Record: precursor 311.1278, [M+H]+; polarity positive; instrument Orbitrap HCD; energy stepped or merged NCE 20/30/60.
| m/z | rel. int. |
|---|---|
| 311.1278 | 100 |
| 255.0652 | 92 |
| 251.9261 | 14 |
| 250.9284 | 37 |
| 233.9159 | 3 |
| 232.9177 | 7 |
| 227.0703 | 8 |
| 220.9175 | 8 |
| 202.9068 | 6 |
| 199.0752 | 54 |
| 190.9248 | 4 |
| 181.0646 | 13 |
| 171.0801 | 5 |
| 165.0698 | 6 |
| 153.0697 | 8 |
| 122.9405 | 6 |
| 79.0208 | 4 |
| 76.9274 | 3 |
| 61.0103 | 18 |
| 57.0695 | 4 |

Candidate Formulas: C19H18O4 (0.0 ppm), C7H18F4N6OS (+2.0 ppm), C14H27ClOS2 (+4.3 ppm), C13H27O2PS2 (+4.9 ppm); 23 CHNOPSFCl formulas within 5 ppm
Formula: C19H18O4
Diagnostic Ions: 57.0695 = butyl cation
Groups: phenol, benzene ring
Smiles: c1c(-c2ccc(OCCCC)cc2)c(=O)oc2cc(O)ccc12
